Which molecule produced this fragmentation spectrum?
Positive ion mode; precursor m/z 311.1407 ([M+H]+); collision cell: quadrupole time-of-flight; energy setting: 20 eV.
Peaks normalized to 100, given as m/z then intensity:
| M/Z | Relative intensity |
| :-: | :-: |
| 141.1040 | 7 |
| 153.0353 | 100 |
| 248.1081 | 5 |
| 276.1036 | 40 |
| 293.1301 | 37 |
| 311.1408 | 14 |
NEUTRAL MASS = 310.1329
NEUTRAL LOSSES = H2O (water) to 293.1301
FORMULA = C15H19FN2O4
RDBE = 7
SMILES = COc1cccc(F)c1C(=O)N1CCCC(O)(CC(N)=O)C1
